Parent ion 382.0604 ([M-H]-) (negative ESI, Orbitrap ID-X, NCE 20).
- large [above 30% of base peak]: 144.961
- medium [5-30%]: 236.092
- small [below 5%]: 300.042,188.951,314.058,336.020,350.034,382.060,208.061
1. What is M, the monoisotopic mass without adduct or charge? 383.0691
2. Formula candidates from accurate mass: C9H23ClN3O7PS (-1.6 ppm), C8H17Cl2F2N7O4 (-2.7 ppm), C17H13N5O4S (-3.0 ppm), C18H19Cl2NO4 (-3.8 ppm); 81 CHNOPSFCl formulas within 5 ppm
3. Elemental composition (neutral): C18H19Cl2NO4
4. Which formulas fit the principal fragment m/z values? 300.042 C16H11ClNO3-; 236.092 C12H14NO4-; 144.961 C6H3Cl2-
5. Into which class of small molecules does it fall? Pyridines and derivatives / Hydropyridines
6. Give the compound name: felodipine
7. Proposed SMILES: CCOC(=O)C1=C(C)NC(C)=C(C(=O)OC)C1c1cccc(Cl)c1Cl
